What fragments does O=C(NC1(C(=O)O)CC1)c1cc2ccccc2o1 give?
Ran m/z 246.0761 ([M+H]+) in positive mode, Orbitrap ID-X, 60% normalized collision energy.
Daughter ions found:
Tall at m/z 145.028 [C9H5O2+]	89.038 [C7H5+].
Medium at m/z 131.049	129.070	128.062.
Short at m/z 145.064	56.049 [C3H6N+].
